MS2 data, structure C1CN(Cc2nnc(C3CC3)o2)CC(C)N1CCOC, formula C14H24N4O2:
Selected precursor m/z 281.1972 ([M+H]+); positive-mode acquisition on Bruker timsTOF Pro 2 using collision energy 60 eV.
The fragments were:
strong (>30%): 111.092 [C6H11N2+]
medium (5-30%): 97.077 [C5H9N2+] 82.066 [C5H8N+] 83.061 [C4H7N2+] 156.126 [C8H16N2O+] 84.081 [C5H10N+] 70.066 [C4H8N+]
weak (<5%): 96.081 [C6H10N+] 96.069 [C5H8N2+] 98.097 [C6H12N+] 68.050 [C4H6N+]
